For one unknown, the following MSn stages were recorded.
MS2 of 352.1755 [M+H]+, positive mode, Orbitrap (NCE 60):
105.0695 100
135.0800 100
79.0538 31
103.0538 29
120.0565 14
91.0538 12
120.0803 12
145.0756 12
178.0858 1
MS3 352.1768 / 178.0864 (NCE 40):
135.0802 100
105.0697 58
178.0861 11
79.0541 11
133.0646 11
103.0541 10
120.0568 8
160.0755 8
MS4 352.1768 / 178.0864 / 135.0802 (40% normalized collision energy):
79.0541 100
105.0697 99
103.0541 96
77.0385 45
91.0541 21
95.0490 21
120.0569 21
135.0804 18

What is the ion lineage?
C19H22N5O2+, minus C9H10N4 gives C10H12NO2+, minus CHNO gives C9H11O+
Formula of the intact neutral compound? C19H21N5O2. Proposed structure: C(Cc1ccccc1)(C(=O)NCCc1ccc(OC)cc1)n1cnnn1.
